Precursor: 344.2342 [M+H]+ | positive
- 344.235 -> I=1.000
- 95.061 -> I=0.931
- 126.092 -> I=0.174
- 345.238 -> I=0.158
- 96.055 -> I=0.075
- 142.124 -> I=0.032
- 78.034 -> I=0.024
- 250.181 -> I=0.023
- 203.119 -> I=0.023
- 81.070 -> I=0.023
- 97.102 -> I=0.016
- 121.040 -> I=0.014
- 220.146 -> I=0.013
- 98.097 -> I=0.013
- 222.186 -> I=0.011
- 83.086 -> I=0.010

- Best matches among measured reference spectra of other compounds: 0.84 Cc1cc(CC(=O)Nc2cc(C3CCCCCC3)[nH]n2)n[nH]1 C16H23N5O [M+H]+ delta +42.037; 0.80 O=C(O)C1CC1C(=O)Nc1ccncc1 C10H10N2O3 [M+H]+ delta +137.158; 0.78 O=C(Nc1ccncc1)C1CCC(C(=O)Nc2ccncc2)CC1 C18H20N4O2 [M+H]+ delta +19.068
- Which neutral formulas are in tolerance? C12H31ClFN7O (+1.9 ppm), C20H29N3O2 (+2.8 ppm), C15H29F4N3O (+6.5 ppm), C17H33N3O2S (-7.1 ppm), C25H29N (-9.0 ppm); 20 CHNOPSFCl formulas within 10 ppm
- Elemental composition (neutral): C20H29N3O2
- Elucidated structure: O=C(CC1CCCCC1)NC1CCC(C(=O)Nc2ccncc2)CC1
- Instrument: Bruker timsTOF Pro 2
- Collision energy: stepped 20/40/60 eV
- Collision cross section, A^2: 191.7
